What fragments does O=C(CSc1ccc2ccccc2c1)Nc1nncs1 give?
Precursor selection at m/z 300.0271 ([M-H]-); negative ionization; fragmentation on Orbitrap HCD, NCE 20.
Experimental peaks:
ms2 = {57.9750: (98, "CNS-"), 99.9968: (150, "C2H2N3S-"), 116.9579: 24, 167.0606: 24, 199.0213: (142, "C12H7OS-"), 226.0434: 67, 241.0430: 616, 300.0259: (1000, "C14H10N3OS2-")}
